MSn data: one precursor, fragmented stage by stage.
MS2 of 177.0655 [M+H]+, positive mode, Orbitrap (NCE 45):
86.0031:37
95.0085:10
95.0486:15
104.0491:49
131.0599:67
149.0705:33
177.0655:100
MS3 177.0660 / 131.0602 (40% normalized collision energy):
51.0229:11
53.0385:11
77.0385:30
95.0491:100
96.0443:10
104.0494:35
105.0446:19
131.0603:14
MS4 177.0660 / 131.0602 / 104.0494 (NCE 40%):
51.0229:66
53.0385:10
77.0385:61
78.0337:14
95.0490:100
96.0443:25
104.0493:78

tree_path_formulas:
C9H9N2O2+, minus CH2O2 gives C8H7N2+, minus CHN gives C7H6N+
Formula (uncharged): C9H8N2O2. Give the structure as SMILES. Cc1ccn2cc(C(=O)O)nc2c1.
